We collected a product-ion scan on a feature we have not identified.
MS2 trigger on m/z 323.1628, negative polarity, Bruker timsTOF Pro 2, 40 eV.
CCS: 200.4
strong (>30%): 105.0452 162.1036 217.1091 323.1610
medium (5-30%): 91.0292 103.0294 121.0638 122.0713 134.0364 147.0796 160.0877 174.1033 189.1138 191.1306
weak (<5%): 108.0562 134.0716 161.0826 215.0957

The [M-H]- assignment implies a neutral mass of 323.1628 + 1.0073 = 324.1701 Da.
Got 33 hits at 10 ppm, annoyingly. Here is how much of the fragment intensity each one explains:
C17H20N6O +0.7 ppm, 99%
C14H21FN6O2 -2.9 ppm, 100%
C15H25N4O2P -4.4 ppm, 100%
C16H25ClN4O -5.0 ppm, 100%
Fragment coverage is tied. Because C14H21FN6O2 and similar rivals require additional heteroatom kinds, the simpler C17H20N6O is chosen (+0.7 ppm; RDBE 11).
Formulas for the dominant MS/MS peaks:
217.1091 C11H13N4O-, loss of C6H6N2
191.1306 C10H15N4-, loss of C7H4N2O
189.1138 C10H13N4-, loss of C7H6N2O
174.1033 C10H12N3-, loss of C7H7N3O
162.1036 C9H12N3-, loss of C8H7N3O
134.0364 C6H4N3O-, loss of C11H15N3
105.0452 C6H5N2-, loss of C11H14N4O
103.0294 C6H3N2-, loss of C11H16N4O
91.0292 C5H3N2-, loss of C12H16N4O
Candidate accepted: Cn1cc(C#N)cc1C(=O)N1CCCC(c2n[nH]c(C3CC3)n2)C1, C17H20N6O.
